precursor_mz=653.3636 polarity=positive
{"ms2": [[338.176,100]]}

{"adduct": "[2M+Na]+", "formula": "C16H29NO3S", "rdbe": "3", "instrument": "Bruker timsTOF Pro 2", "collision_energy": "40 eV", "ccs": "245.9"}
